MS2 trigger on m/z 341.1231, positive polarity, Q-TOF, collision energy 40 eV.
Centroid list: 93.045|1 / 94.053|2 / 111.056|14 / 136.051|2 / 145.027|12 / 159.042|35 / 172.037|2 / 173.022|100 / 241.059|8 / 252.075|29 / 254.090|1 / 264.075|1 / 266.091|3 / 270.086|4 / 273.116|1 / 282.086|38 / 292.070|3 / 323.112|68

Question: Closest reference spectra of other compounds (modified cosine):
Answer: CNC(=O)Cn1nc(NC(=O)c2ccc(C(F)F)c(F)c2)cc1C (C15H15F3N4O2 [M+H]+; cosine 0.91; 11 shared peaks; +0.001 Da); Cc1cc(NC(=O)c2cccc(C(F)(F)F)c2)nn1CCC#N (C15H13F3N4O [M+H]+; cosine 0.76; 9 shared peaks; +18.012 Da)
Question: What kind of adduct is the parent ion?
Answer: [M+H]+
Question: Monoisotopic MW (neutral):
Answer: 340.1147
Question: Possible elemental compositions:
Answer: C15H15F3N4O2 (+3.3 ppm), C10H21F4N2O4P (-4.9 ppm), C10H16ClF3N8 (+5.8 ppm); 76 CHNOPSFCl formulas within 10 ppm
Question: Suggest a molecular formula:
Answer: C15H15F3N4O2
Question: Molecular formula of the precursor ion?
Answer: C15H16F3N4O2+
Question: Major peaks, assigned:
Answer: 323.112 C15H14F3N4O+, 282.086 C13H11F3N3O+, 252.075 C12H9F3N3+, 173.022 C8H4F3O+, 145.027 C7H4F3+
Question: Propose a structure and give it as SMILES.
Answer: CNC(=O)Cn1nc(NC(=O)c2ccc(C(F)(F)F)cc2)cc1C
